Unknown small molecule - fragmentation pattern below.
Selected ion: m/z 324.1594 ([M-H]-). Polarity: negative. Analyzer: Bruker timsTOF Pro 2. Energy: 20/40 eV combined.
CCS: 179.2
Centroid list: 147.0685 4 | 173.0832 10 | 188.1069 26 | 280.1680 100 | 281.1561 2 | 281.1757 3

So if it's [M-H]-, the molecule itself is 324.1594 + 1.0073 = 325.1667 Da.
Accurate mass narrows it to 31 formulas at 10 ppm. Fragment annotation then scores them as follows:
C13H20FN7O2 +1.3 ppm, 98%
C20H23NO3 -3.4 ppm, 98%
C11H25FN5O3P -3.8 ppm, 98%
C17H24FNO4 -7.0 ppm, 98%
Parsimony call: C20H23NO3 (-3.4 ppm, RDBE 10) beats C13H20FN7O2, which covers the fragments equally but needs more heteroatom kinds.
Main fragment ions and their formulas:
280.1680 C19H22NO-, loss of carbon dioxide (CO2)
188.1069 C12H14NO-, loss of C8H8O2
173.0832 C11H11NO-, loss of C9H11O2
147.0685 C9H9NO-, loss of C11H13O2
Explained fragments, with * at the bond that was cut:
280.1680 *Cc1cccc(C(=O)N(C)C(c2ccccc2)C(C)C)c1
188.1069 *C(=O)N(C)C(c1ccccc1)C(C)C
Our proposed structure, CC(C)C(c1ccccc1)N(C)C(=O)c1cccc(CC(=O)O)c1, matches the formula C20H23NO3.
Note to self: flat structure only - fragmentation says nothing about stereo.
